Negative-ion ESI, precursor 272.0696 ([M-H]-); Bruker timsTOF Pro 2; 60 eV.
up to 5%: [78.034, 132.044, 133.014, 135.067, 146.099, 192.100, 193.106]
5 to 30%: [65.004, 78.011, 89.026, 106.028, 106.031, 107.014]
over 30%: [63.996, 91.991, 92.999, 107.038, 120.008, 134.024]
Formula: C12H16ClNO4
Fragments: 134.024 C7H4NO2-, 133.014 C7H3NO2-, 120.008 C6H2NO2-, 92.999 C5HO2-, 65.004 C4HO-
Smiles: c1cc(Cl)oc1C(=O)N(CC(=O)O)CC(C)(C)C
